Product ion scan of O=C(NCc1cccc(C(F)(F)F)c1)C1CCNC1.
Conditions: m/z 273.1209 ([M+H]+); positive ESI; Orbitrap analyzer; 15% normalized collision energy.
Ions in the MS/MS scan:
<peaks>
- [98.0600, 11]
- [188.0683, 3]
- [244.0946, 4]
- [273.1211, 100]
</peaks>
